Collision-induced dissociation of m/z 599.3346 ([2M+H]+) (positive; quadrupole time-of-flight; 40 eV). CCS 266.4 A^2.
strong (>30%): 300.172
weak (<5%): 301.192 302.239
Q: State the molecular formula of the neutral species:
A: C17H21N3O2
Q: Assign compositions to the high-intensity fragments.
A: 300.172 C17H22N3O2+
